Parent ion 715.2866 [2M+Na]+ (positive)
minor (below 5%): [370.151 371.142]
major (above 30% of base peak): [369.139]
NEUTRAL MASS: 346.1493
FORMULA: C19H20F2N2O2
RDBE: 10
INSTRUMENT: Bruker timsTOF Pro 2
COLLISION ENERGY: 40 eV
CCS: 263.5
